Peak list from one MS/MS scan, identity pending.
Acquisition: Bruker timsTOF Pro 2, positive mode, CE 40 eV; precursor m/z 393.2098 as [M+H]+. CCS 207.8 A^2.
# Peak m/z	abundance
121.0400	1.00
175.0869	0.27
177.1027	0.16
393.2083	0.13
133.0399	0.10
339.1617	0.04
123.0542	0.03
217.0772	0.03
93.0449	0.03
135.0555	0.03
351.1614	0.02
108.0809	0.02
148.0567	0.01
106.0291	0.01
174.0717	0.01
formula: C23H25FN4O
smiles: O=C(c1ccc(NCC2CC2)nc1)N1CCC(c2c[nH]c3cc(F)ccc23)CC1
